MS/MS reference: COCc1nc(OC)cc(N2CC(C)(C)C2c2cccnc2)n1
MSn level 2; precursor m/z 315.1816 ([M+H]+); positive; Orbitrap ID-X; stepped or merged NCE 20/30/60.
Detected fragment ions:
over 30%: 182.0923 [C8H12N3O2+],315.1812 [C17H23N4O2+]. 5 to 30%: 68.0365,69.0443,107.0473 [C5H5N3+],135.0423 [C6H5N3O+],150.0657 [C7H8N3O+]. up to 5%: 93.0443 [C5H5N2+],106.0648,121.0392 [C6H5N2O+],134.0962 [C9H12N+],168.0765 [C7H10N3O2+].
